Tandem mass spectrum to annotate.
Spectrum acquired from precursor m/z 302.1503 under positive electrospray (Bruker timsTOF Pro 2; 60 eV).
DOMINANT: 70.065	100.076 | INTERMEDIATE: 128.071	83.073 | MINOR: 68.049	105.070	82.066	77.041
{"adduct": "[M+H]+", "neutral_mass": "301.1426", "precursor_ion": "C16H20N3O3+", "fragments": "128.071 C6H10NO2+; 100.076 C5H10NO+; 70.065 C4H8N+", "diagnostic_ions": "70.065 = pyrrolinium (proline/pyrrolidine immonium)", "formula": "C16H19N3O3", "rdbe": "9", "groups": "carboxylic acid, tertiary amine, benzene ring, pyrrolidine", "smiles": "Cc1ccccc1Cc1noc(CN2CCCC2C(=O)O)n1"}
